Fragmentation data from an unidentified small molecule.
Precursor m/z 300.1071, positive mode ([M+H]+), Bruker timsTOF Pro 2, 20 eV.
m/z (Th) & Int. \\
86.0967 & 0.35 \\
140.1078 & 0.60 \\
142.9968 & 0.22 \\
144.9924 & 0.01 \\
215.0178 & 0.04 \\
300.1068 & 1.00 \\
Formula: C14H18FNO3S
Smiles: O=S(=O)(CCC(=O)N1CCCCC1)c1ccccc1F
